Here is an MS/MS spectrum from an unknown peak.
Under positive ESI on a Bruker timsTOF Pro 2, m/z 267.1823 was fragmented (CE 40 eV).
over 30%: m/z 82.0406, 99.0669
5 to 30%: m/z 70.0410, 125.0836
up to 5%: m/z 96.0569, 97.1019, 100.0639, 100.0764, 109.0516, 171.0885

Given [M+H]+, one obtains M = 267.1823 - 1.0073 = 266.1750 Da.
7 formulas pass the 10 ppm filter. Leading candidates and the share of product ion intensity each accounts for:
C10H23FN4O3 -1.5 ppm, 45%
C13H22N4O2 +2.8 ppm, 100%
C11H27N2O3P -3.4 ppm, 100%
Result: C13H22N4O2 (+2.8 ppm, RDBE 5). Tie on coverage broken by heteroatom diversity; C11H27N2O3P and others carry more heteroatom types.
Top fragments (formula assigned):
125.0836 C5H9N4+, loss of C8H14O2
109.0516 C4H5N4+, loss of C9H18O2
99.0669 C3H7N4+, loss of C10H16O2
97.1019 C7H13+, loss of C6H10N4O2
82.0406 C3H4N3+, loss of C10H19NO2
70.0410 C2H4N3+, loss of C11H19NO2
Fragment-to-structure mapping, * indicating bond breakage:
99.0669 *NCc1nnc[nH]1
97.1019 *C1CCCCCC1
82.0406 *Cc1nnc[nH]1
70.0410 *c1nnc[nH]1
Record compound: 2-(cycloheptyloxy)-N-[(4H-1,2,4-triazol-3-yl)methyl]propanamide [C13H22N4O2] CC(OC1CCCCCC1)C(=O)NCc1nnc[nH]1
Similar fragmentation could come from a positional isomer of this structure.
